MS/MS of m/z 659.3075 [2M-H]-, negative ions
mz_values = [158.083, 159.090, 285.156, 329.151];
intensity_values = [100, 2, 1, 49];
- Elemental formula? C18H22N2O4
- Give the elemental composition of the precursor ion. C36H43N4O8-
- Which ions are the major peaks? 329.151 C18H21N2O4-, 158.083 C7H12NO3-
- Index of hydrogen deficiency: 9
- Functional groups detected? carboxylic acid; amide; benzene ring; indole
- Molecular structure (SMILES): Cn1cc(CC(=O)N(CC(=O)O)C2CCOCC2)c2ccccc21
- Instrument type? Bruker timsTOF Pro 2
- Energy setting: 40 eV
- CCS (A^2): 249.1
